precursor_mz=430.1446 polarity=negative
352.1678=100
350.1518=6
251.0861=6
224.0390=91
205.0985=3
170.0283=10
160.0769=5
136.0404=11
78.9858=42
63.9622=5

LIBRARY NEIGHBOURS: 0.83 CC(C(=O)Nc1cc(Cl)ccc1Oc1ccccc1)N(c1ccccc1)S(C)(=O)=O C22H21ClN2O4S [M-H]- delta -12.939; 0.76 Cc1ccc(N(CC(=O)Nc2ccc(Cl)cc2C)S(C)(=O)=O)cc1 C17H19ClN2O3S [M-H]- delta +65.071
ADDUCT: [M-H]-
FORMULA: C21H25N3O5S
SMILES: CC(C(=O)Nc1ccccc1C(=O)N1CCOCC1)N(c1ccccc1)S(C)(=O)=O
INSTRUMENT: Orbitrap ID-X
COLLISION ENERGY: 30% (normalized)
